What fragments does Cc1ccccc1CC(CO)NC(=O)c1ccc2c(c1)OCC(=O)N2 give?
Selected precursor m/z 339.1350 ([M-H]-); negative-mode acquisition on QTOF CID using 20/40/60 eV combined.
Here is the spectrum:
add_peak(163.048, 8) add_peak(163.055, 9) add_peak(169.042, 6) add_peak(188.054, 4) add_peak(189.072, 5) add_peak(205.065, 3) add_peak(217.063, 2)[C11H9N2O3-] add_peak(218.065, 3) add_peak(220.078, 3)[C15H10NO-] add_peak(305.104, 8)[C19H15NO3-] add_peak(339.133, 100)[C19H19N2O4-]
